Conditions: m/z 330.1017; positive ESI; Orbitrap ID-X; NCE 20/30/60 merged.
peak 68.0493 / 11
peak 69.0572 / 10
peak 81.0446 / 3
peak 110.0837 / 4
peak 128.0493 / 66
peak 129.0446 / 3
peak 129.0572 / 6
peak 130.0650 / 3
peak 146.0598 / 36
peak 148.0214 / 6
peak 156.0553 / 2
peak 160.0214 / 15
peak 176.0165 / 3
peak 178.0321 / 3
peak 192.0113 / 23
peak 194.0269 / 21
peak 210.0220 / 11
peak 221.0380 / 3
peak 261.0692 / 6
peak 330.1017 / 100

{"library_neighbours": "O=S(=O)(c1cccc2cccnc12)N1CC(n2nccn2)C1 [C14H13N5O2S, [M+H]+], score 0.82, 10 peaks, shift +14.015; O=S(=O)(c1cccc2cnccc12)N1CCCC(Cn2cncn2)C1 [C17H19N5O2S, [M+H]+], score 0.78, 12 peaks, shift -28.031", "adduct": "[M+H]+", "candidate_formulas": "C15H15N5O2S (-0.7 ppm), C10H18F2N3O5P (-2.4 ppm), C14H19NO6S (+3.4 ppm), C16H16N3O3P (+4.5 ppm), C10H10F3N9O (-4.9 ppm); 30 CHNOPSFCl formulas within 5 ppm", "formula": "C15H15N5O2S", "fragments": "194.0269 C9H8NO2S+; 192.0113 C9H6NO2S+; 128.0493 C9H6N+", "smiles": "O=S(=O)(c1cccc2cccnc12)N1CCC(n2ccnn2)C1"}
